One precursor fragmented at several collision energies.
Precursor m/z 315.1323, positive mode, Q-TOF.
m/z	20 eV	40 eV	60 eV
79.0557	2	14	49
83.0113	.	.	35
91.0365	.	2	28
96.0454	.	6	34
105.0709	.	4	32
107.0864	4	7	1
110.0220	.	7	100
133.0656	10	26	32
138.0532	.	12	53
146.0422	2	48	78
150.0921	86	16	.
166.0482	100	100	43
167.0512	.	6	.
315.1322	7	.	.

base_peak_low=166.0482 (C6H7F3NO+); base_peak_high=110.0220 (C3H3F3N+)
adduct: [M+H]+
fragments: 166.0482 C6H7F3NO+, 138.0532 C5H7F3N+, 110.0220 C3H3F3N+, 83.0113 C2H2F3+
formula: C15H17F3N2O2
smiles: CCc1ccc(C(=O)NC2CC(=O)N(CC(F)(F)F)C2)cc1
name: 4-ethyl-N-[5-oxo-1-(2,2,2-trifluoroethyl)pyrrolidin-3-yl]benzamide
